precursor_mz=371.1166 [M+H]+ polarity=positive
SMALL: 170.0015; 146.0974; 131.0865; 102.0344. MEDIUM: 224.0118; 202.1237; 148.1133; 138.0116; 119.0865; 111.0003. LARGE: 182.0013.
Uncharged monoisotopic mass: 370.1084
Top-ranked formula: C20H19ClN2O3
Single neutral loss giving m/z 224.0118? C10H13N
SMILES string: Cc1cccc2c1CCN(C(=O)CCn1c(=O)oc3cc(Cl)ccc31)C2
Which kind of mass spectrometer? Bruker timsTOF Pro 2
Which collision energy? 40 eV
Collision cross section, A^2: 191.1
